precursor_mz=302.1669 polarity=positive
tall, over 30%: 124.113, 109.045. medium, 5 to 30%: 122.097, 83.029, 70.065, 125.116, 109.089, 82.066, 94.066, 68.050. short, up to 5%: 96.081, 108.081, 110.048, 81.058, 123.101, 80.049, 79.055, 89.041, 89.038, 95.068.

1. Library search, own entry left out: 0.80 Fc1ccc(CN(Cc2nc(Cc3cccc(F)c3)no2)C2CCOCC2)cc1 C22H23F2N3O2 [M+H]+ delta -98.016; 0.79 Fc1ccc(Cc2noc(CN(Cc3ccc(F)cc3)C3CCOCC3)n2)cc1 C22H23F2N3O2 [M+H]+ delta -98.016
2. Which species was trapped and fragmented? [M+H]+
3. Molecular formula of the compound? C17H20FN3O
4. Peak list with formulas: 124.113 C8H14N+; 109.045 C7H6F+; 70.065 C4H8N+
5. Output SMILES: N1(CC(=C)C)CCCC1c1nc(Cc2ccc(F)cc2)no1
6. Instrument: Bruker timsTOF Pro 2
7. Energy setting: 60 eV
8. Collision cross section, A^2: 171.2
